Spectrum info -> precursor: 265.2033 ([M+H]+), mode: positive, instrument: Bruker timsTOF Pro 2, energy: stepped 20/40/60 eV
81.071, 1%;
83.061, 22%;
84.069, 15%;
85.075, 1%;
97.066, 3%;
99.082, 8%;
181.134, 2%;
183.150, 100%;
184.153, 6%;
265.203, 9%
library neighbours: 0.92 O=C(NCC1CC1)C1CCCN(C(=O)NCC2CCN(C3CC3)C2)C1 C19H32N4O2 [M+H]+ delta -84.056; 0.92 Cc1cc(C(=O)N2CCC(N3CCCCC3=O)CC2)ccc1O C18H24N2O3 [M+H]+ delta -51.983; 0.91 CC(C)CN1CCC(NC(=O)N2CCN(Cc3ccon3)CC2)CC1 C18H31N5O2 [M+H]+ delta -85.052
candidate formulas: C12H29N2O2P (-2.4 ppm), C14H24N4O (+3.8 ppm), C13H28O5 (+8.9 ppm); 7 CHNOPSFCl formulas within 10 ppm
formula: C14H24N4O
precursor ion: C14H25N4O+
fragments: 183.150 C10H19N2O+; 99.082 C6H11O+; 84.069 C4H8N2+; 83.061 C4H7N2+
smiles: N1CCN(CC2CCOCC2)C(c2nccn2C)C1
